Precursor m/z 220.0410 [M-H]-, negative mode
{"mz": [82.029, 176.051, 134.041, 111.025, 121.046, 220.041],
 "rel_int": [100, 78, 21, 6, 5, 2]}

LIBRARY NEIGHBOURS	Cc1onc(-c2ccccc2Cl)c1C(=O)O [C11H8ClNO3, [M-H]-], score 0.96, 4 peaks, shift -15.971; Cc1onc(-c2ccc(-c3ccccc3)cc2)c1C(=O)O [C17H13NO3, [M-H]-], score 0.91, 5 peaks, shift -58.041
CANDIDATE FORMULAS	C7H7N7S (-0.4 ppm), C9H10F3NS (-1.5 ppm), C11H8FNO3 (-2.5 ppm), C14H7NO2 (+2.7 ppm); 7 CHNOPSFCl formulas within 5 ppm
FORMULA	C11H8FNO3
SMILES	Cc1onc(-c2ccc(F)cc2)c1C(=O)O
INSTRUMENT	Orbitrap ID-X
COLLISION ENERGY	NCE 20
